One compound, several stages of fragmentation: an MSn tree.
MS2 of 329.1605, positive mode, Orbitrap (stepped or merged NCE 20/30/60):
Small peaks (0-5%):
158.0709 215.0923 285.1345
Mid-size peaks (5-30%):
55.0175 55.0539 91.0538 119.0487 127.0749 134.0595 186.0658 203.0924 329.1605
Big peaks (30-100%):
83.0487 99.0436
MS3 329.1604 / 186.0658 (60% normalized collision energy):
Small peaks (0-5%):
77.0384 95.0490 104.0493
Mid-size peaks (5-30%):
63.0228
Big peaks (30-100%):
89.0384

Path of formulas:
C17H21N4O3+, minus C7H13NO2 gives C10H8N3O+
{"adduct": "[M+H]+", "formula": "C17H20N4O3", "class": "Piperidines", "name": "8-{3-[(1H-1,2,4-TRIAZOL-1-YL)METHYL]BENZOYL}-1,4-DIOXA-8-AZASPIRO[4.5]DECANE", "smiles": "O=C(c1cccc(Cn2cncn2)c1)N1CCC2(CC1)OCCO2"}
